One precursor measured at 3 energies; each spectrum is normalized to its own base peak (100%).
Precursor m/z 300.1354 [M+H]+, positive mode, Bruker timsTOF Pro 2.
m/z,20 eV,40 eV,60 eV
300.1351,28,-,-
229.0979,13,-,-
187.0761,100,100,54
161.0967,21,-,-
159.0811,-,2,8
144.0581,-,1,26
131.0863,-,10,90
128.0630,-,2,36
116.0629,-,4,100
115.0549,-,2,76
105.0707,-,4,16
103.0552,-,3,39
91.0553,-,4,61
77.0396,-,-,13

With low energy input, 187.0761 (C12H11O2+) is the prominent product ion; with high energy input, 116.0629 (C9H8+) is.
{"fragments": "187.0761 C12H11O2+; 161.0967 C11H13O+; 131.0863 C10H11+; 128.0630 C10H8+; 116.0629 C9H8+; 115.0549 C9H7+; 105.0707 C8H9+; 103.0552 C8H7+", "formula": "C16H17N3O3", "smiles": "CCc1ccc2oc(C(=O)Nc3nonc3CC)c(C)c2c1"}
